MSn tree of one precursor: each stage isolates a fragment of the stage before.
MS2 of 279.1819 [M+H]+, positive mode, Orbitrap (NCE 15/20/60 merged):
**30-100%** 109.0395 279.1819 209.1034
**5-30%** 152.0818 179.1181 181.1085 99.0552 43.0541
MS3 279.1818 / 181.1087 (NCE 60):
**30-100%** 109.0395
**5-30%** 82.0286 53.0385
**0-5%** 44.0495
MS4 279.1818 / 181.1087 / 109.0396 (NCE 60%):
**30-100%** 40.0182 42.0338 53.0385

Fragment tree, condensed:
C14H23N4O2+, minus C6H10O gives C8H13N4O+, minus C3H8N2 gives C5H5N2O+
1. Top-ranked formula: C14H22N4O2
2. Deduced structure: CCC(CC)n1ncc(C(=O)N2CCNC(=O)C2)c1C
